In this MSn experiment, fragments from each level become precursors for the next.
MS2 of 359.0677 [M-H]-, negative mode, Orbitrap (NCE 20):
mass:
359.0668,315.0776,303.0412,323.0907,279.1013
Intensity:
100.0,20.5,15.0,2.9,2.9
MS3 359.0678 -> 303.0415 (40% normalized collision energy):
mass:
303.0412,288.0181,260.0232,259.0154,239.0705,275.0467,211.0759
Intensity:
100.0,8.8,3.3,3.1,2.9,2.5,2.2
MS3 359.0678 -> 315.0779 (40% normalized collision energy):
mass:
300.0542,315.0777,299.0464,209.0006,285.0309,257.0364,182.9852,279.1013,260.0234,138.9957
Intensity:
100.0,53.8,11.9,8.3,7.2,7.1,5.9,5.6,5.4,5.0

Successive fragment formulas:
C19H16ClO5- -(C3H4O)-> C16H12ClO4-
C19H16ClO5- -(CO2)-> C18H16ClO3-
Question: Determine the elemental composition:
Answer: C19H17ClO5
Question: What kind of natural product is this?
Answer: Polyketides / Aromatic polyketides / Depsidones
Question: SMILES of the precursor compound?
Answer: CC=C(C)c1cc(O)c(C)c2c1Oc1cc(O)c(Cl)c(C)c1C(=O)O2
Question: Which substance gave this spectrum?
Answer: 2-Chlorounguinol
Question: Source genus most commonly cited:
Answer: Aspergillus
